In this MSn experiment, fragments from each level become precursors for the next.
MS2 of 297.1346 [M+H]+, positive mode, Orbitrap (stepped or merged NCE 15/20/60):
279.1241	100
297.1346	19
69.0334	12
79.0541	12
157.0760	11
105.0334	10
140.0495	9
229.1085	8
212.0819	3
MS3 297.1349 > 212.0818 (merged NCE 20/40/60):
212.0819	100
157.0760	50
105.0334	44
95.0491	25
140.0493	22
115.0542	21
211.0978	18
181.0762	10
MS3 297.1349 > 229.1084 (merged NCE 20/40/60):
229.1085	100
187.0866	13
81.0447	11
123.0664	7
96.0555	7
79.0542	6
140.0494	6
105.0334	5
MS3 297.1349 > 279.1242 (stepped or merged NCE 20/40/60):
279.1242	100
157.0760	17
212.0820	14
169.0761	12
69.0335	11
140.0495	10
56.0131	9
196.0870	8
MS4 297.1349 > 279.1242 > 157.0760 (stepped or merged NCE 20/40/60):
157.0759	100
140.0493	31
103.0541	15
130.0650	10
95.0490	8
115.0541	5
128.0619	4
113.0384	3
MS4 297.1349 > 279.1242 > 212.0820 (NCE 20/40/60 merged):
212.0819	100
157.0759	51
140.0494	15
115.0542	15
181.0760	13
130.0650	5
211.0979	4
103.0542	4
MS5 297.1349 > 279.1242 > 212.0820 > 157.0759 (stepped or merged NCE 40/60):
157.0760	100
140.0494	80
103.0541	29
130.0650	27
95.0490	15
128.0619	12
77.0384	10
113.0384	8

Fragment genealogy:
C16H17N4O2+ -(C4H4O)-> C12H13N4O+
C16H17N4O2+ -(H2O)-> C16H15N4O+ -(C6H6N2O)-> C10H9N2+
What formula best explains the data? C16H16N4O2. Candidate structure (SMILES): c1ccccc1C(O)c1cnn(Cc2noc(C3CC3)n2)c1.
